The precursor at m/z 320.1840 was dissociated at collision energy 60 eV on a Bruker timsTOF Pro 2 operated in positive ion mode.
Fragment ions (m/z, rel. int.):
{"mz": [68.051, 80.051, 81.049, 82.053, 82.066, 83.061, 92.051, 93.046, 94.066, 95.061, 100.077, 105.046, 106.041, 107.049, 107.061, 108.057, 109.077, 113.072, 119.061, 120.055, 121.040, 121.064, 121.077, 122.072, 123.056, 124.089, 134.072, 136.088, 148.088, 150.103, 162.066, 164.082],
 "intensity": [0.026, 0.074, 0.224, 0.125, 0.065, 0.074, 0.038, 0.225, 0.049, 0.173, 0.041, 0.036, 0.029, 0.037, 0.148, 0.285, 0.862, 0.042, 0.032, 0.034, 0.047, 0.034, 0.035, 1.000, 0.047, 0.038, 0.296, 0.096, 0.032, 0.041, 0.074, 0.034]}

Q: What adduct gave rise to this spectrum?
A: [M+H]+
Q: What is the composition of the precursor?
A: C14H22N7O2+
Q: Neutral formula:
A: C14H21N7O2
Q: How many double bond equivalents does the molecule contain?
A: 8
Q: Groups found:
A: amide, alcohol, tertiary amine, pyrrolidine, pyrazole
Q: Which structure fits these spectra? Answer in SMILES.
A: O=C(c1nnn(-c2ccn(C)n2)c1C)N1CC(O)C(N(C)C)C1
